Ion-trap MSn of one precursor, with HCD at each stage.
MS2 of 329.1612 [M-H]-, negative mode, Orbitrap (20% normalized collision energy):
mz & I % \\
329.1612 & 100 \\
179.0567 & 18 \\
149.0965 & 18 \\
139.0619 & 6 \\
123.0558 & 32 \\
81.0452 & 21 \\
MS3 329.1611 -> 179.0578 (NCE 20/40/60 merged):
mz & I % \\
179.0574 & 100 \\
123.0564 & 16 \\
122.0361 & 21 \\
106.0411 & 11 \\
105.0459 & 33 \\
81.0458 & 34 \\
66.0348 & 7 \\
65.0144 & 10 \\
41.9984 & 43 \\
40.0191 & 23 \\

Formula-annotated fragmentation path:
C17H21N4O3- -(C10H14O)-> C7H7N4O2-
{"formula": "C17H22N4O3", "smiles": "Cc1ccc(C(C)C)c(OCC(=O)NNC(=O)c2cc(C)[nH]n2)c1", "name": "N'-[(2-isopropyl-5-methylphenoxy)acetyl]-3-methyl-1H-pyrazole-5-carbohydrazide"}
